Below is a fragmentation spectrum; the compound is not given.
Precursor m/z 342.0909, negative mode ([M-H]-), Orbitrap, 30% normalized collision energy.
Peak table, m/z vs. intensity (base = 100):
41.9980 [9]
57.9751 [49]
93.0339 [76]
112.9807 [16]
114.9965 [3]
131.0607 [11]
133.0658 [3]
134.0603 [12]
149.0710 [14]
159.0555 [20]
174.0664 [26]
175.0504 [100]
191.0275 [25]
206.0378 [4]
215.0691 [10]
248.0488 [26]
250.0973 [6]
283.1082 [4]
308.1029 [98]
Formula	C17H17N3O3S
Smiles	Cc1ccc(C(=O)NNC(=S)NC(=O)COc2ccccc2)cc1
